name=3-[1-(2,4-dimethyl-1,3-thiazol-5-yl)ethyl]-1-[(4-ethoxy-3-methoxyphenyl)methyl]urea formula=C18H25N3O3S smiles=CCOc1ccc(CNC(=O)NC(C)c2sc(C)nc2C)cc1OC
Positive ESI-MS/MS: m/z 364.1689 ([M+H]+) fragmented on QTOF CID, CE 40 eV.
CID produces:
114.038=28[C5H8NS+] 137.060=10[C8H9O2+] 140.041=3[C6H8N2S+] 140.053=24[C7H10NS+]
165.092=3[C10H13O2+] 168.036=3[C7H8N2OS+] 183.060=100[C8H11N2OS+]
